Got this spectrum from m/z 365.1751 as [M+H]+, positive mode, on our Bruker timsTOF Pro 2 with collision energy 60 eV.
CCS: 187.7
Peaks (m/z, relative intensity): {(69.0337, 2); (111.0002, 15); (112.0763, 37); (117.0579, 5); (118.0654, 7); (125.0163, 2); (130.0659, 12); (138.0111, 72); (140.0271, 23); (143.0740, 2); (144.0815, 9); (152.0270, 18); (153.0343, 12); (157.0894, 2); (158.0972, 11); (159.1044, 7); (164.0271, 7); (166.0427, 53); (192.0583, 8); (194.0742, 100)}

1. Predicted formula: C18H25ClN4O2
2. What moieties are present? amide, aniline nitrogen, urea, benzene ring, piperidine, aryl chloride
3. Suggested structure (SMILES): c1(Cl)ccccc1N1CCCC(NC(=O)NCCNC(=O)C2CC2)C1
